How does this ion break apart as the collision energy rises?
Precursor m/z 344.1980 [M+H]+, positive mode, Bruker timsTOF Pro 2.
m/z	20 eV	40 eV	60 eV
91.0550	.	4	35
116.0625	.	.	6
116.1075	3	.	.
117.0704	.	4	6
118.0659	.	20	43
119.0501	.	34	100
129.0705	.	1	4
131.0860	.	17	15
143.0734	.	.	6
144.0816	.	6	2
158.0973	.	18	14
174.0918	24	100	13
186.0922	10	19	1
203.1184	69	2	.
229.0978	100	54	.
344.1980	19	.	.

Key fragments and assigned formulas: 229.0978 C13H13N2O2+, 203.1184 C12H15N2O+, 186.0922 C12H12NO+, 174.0918 C11H12NO+, 158.0973 C11H12N+, 118.0659 C8H8N+, 91.0550 C7H7+
Molecular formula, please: C19H25N3O3
Report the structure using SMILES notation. Cc1ccc(-c2nc(CCNC(=O)NC3CCC(O)CC3)co2)cc1
